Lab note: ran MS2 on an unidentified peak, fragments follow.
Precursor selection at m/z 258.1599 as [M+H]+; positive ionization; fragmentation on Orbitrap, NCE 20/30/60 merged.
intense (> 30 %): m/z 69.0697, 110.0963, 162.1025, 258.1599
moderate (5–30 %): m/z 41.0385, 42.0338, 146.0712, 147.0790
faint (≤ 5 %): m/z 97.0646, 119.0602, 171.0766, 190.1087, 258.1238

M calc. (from [M+H]+): 258.1599 - 1.0073 = 257.1526 Da
Entry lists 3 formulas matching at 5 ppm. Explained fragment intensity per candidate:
C15H19N3O -0.7 ppm, 98%
C7H21ClFN7 -1.9 ppm, 0%
C10H19F4N3 +4.3 ppm, 23%
Fragment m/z 97.0646 (C6H9O+) is derivable from C15H19N3O only; C10H19F4N3 lacks the atoms for it.
Chosen: C15H19N3O. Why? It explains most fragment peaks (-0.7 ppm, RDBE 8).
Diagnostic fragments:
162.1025 C9H12N3+, loss of C6H8O
147.0790 C8H9N3+, loss of C7H11O
146.0712 C8H8N3+, loss of C7H12O
110.0963 C7H12N+, loss of C8H8N2O
69.0697 C5H9+, loss of C10H11N3O
42.0338 C2H4N+, loss of C13H16N2O
41.0385 C3H5+, loss of C12H15N3O
Verdict: CN(C(=O)C1CCCC1)c1nc2ccccc2n1C (formula C15H19N3O).
